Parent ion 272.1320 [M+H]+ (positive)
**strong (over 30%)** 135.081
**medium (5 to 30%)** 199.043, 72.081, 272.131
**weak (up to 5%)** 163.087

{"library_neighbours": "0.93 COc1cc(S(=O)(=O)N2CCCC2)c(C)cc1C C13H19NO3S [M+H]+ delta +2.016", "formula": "C13H21NO3S", "fragments": "199.043 C9H11O3S+, 135.081 C9H11O+, 72.081 C4H10N+", "neutral_losses": "C4H11N (diethylamine) to 199.043", "groups": "methoxy; sulfonamide; benzene ring", "smiles": "CCN(CC)S(=O)(=O)c1cc(OC)c(C)cc1C", "instrument": "Bruker timsTOF Pro 2", "collision_energy": "20 eV", "ccs": "157.0"}
